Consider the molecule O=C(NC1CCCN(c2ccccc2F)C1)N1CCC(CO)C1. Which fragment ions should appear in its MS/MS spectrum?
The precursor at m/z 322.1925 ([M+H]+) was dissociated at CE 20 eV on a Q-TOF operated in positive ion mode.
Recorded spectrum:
ions = [(102.0921,296,"C5H12NO+"),(178.1036,84,"C11H13FN+"),(221.1093,1000,"C12H14FN2O+"),(322.1933,435,"C17H25FN3O2+")]
CCS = 176.3
